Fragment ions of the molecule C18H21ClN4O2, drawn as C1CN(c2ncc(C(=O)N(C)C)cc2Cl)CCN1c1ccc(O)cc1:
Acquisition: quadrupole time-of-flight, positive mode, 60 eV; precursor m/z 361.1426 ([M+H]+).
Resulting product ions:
91.0550 / 16
108.0452 / 17
111.9956 / 17
134.0607 / 21
136.0769 / 20
153.0223 / 48
155.0377 / 21
183.0331 / 100
CCS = 190.2
